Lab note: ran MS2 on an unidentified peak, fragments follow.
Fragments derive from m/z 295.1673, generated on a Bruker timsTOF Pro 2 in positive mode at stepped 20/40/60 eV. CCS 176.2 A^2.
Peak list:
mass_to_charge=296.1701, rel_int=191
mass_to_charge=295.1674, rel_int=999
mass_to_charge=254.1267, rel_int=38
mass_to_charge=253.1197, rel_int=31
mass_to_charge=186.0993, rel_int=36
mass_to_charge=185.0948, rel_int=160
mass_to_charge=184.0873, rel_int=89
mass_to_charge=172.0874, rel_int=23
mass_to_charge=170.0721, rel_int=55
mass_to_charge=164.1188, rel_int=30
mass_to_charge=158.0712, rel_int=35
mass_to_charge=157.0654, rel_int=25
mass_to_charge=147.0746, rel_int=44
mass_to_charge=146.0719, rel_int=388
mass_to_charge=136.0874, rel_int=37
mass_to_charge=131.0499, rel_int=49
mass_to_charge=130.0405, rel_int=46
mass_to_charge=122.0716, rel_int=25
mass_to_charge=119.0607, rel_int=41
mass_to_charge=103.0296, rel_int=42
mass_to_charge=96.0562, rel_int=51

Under [M+H]+, neutral M equals 295.1673 - 1.0073 = 294.1600 Da.
Mass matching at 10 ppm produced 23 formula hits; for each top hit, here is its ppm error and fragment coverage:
C13H19FN6O -1.4 ppm, 66%
C16H18N6 +2.5 ppm, 76%
C15H23ClN4 -3.7 ppm, 48%
C13H22N6S -9.0 ppm, 61%
The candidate C16H18N6 wins on explained fragment intensity; error +2.5 ppm, RDBE 11.
Identify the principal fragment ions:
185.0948 C11H11N3+, loss of C5H8N3
184.0873 C11H10N3+, loss of C5H9N3
170.0721 C10H8N3+, loss of C6H11N3
146.0719 C8H8N3+, loss of C8H11N3
96.0562 C4H6N3+, loss of C12H13N3
Here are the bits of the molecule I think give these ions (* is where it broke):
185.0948 *C1CCCN(c2ccc(C#N)nc2)C1
184.0873 *C1CCCN(c2ccc(C#N)nc2)C1
170.0721 *CCCN(C*)c1ccc(C#N)nc1
Record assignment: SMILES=N#Cc1ccc(N2CCCC(c3nncn3C3CC3)C2)cn1; formula=C16H18N6
Stereochemistry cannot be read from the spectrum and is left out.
